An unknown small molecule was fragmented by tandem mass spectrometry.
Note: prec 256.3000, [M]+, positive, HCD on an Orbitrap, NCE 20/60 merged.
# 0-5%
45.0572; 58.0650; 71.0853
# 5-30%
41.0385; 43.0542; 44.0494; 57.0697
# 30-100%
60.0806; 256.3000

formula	C17H38N+
smiles	CCCCCCCCCCCCCC[N+](C)(C)C
name	Trimethyltetradecylammonium
